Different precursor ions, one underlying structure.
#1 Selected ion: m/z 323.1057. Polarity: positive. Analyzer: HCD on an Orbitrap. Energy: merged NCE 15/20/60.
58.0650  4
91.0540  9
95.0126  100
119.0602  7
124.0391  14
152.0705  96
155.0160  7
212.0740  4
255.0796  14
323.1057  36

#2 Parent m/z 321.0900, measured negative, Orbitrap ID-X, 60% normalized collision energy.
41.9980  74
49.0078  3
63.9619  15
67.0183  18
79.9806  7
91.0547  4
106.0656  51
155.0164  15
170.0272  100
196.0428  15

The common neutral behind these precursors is 322.0984 from 323.1057 as [M+H]+; 322.0973 from 321.0900 as [M-H]-.
Formula	C15H18N2O4S
Fragments	from the [M+H]+ precursor, 255.0796 C11H15N2O3S+; 152.0705 C8H10NO2+; 124.0391 C6H6NO2+; 95.0126 C5H3O2+; 91.0540 C7H7+
Smiles	N(CCCNS(=O)(=O)c1ccc(C)cc1)C(=O)c1ccco1
